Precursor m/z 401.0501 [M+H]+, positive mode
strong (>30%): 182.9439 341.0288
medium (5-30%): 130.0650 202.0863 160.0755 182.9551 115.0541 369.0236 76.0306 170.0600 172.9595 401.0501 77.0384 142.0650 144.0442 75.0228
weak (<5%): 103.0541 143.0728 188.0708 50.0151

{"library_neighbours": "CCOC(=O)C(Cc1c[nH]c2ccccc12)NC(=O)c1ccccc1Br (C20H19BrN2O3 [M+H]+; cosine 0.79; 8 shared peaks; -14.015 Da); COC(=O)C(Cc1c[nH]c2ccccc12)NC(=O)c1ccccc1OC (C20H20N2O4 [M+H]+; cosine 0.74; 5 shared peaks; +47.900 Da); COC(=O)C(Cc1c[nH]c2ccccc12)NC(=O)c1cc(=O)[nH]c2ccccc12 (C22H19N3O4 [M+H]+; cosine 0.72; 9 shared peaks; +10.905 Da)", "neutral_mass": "400.0423", "formula": "C19H17BrN2O3", "diagnostic_ions": "130.0650 = indolylmethyl (quinolinium); 77.0384 = phenyl", "class": "Benzene and substituted derivatives / Benzoic acids and derivatives", "groups": "ester; amide; methoxy; benzene ring; indole; aryl bromide", "smiles": "c1cc(C(=O)NC(Cc2c[nH]c3ccccc23)C(=O)OC)ccc1Br", "instrument": "Orbitrap ID-X, MSn scans merged into one pseudo-MS2", "collision_energy": "stepped or merged NCE 15/20/40/60"}
